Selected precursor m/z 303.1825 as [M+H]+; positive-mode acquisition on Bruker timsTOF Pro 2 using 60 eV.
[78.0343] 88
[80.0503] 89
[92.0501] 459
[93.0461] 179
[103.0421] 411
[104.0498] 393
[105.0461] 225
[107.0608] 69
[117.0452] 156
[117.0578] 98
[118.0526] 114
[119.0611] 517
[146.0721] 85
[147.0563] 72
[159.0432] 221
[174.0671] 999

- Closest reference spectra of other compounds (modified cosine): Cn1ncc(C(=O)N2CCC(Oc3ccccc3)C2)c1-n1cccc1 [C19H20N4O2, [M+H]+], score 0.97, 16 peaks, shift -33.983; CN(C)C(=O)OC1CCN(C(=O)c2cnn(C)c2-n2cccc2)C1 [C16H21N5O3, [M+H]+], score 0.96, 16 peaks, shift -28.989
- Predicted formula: C16H22N4O2
- Formula, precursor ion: C16H23N4O2+
- Give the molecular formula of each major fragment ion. 174.0671 C9H8N3O+; 104.0498 C7H6N+; 92.0501 C6H6N+
- Which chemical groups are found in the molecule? amide, methoxy, piperidine, pyrazole
- What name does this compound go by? 3-(methoxymethyl)-1-[1-methyl-5-(1H-pyrrol-1-yl)-1H-pyrazole-4-carbonyl]piperidine
- Structure, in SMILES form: COCC1CCCN(C(=O)c2cnn(C)c2-n2cccc2)C1
